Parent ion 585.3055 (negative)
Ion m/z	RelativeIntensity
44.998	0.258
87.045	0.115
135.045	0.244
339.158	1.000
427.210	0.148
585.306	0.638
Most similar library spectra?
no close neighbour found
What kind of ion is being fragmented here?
[M+HCOO]-
Molecular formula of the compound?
C32H44O7
What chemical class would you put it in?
Lipids and lipid-like molecules > Steroids and steroid derivatives > Pregnane steroids
Predicted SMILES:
CC(C)C(=O)OCC(=O)C12OC(C3CCCCC3)OC1CC1C3CCC4=CC(=O)C=CC4(C)C3C(O)CC12C
Which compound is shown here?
Ciclesonide
Which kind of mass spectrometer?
Orbitrap ID-X, MSn scans merged into one pseudo-MS2
Collision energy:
NCE 15/20/40/60 merged
